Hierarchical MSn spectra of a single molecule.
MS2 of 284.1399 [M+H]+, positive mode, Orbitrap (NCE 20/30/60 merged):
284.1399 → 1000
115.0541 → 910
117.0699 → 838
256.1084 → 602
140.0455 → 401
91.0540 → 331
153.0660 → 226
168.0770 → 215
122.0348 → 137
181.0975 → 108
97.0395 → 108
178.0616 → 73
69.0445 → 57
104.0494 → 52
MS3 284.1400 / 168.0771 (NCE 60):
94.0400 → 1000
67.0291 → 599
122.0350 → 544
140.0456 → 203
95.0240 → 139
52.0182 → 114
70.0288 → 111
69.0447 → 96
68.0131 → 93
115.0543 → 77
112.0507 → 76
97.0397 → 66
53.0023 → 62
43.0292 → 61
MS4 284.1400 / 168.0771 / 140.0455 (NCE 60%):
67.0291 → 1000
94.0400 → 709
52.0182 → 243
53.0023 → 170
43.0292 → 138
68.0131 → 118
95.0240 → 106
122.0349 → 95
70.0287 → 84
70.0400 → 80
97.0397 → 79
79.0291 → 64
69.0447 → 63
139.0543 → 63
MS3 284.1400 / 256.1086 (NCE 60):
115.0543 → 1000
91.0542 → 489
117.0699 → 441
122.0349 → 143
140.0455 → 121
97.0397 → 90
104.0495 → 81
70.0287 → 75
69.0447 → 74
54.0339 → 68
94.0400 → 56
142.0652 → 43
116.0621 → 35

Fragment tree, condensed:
C16H18N3O2+, minus C9H8 gives C7H10N3O2+, minus C2H4 gives C5H6N3O2+
C16H18N3O2+, minus C2H4 gives C14H14N3O2+
Chemical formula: C16H17N3O2
Annotation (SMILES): C1CC1(Nc1ncc(C(=O)OCC)cn1)c1ccccc1
